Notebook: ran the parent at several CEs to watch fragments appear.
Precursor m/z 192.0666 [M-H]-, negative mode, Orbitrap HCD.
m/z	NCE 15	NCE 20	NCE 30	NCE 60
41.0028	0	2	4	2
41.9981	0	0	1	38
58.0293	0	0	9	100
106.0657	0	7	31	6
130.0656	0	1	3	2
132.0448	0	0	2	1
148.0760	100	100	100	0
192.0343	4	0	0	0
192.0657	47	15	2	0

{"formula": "C10H11NO3", "smiles": "CC(=O)Nc1cc(C(=O)O)ccc1C", "name": "3-acetamido-4-methylbenzoic acid"}
